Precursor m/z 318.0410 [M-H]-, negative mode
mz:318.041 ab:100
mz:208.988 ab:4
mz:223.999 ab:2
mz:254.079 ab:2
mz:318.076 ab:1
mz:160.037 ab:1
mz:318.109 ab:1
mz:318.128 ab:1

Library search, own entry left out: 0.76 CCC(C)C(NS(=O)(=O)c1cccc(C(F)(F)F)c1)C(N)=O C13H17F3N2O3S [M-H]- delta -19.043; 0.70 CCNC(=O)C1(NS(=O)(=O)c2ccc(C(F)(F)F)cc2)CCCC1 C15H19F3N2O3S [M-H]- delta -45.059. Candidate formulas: C11H15ClN3O4P (-1.9 ppm), C13H12F3NO3S (-2.3 ppm), C8H15FNO9P (+4.5 ppm), C13H9F4NO4 (+4.7 ppm); 34 CHNOPSFCl formulas within 5 ppm. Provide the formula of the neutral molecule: C13H12F3NO3S. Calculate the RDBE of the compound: 7. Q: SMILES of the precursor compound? O=S(=O)(NCCc1ccoc1)c1cccc(C(F)(F)F)c1. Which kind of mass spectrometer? Orbitrap ID-X. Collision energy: NCE 20.
